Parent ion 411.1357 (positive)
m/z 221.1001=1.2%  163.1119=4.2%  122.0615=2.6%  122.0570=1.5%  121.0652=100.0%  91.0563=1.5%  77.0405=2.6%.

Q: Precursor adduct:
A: [M+Na]+
Q: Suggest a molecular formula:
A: C20H24N2O4S
Q: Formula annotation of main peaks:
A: 163.1119 C11H15O+, 121.0652 C8H9O+
Q: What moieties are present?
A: lactam, sulfonamide, benzene ring
Q: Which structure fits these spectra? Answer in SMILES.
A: CC(C)Oc1ccc(C(C)NS(=O)(=O)c2ccc3c(c2)C(=O)NCC3)cc1
Q: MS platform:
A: Bruker timsTOF Pro 2
Q: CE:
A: 40 eV
Q: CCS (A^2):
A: 195.3
